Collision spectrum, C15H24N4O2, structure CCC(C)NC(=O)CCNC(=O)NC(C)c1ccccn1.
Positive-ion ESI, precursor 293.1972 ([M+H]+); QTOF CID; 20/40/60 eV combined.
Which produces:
     mass  Relative
 106.0661       100
 149.0718        60
 145.1345        40
 123.0926        14
  78.0353        11
 128.1080         4
 171.1131         3
